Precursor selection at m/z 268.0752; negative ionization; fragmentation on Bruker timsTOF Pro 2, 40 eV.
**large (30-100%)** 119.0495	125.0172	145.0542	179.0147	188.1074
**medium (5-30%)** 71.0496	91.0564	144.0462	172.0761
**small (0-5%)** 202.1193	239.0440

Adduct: [M-H]-
Formula: C13H16ClNO3
Smiles: Cc1c(Cl)cccc1C(=O)NC(C(=O)O)C(C)C
